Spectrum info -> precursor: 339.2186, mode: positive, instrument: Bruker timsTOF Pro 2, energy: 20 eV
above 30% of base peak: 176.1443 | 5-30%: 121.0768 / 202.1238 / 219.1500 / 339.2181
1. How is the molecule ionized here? [M+H]+
2. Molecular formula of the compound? C20H26N4O
3. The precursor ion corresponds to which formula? C20H27N4O+
4. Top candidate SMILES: O=C(NC1CCc2cn[nH]c2C1)N1CCC(Cc2ccccc2)CC1
